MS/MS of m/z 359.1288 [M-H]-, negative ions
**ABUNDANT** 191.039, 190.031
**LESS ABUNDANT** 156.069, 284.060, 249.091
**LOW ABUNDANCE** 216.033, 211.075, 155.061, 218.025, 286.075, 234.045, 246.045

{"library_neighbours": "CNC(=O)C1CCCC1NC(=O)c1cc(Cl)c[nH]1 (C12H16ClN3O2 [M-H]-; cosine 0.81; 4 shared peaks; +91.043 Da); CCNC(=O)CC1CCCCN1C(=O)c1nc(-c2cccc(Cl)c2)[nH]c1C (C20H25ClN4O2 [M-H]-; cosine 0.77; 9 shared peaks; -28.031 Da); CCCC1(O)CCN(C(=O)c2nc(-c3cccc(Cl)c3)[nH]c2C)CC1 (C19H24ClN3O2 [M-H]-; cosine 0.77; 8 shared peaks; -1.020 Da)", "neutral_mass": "360.1353", "candidate_formulas": "C23H20O4 (-0.2 ppm), C14H30FO3PS2 (+0.8 ppm), C18H21ClN4O2 (+2.1 ppm), C10H19F3N6O5 (-2.3 ppm); 93 CHNOPSFCl formulas within 10 ppm", "formula": "C18H21ClN4O2", "smiles": "Cc1[nH]c(-c2cccc(Cl)c2)nc1C(=O)N1CC2OCCN(C)C2C1", "name": "4-[(4aS,7aR)-4-methyl-octahydropyrrolo[3,4-b][1,4]oxazine-6-carbonyl]-2-(3-chlorophenyl)-5-methyl-1H-imidazole", "instrument": "Bruker timsTOF Pro 2", "collision_energy": "60 eV", "ccs": "190.9"}
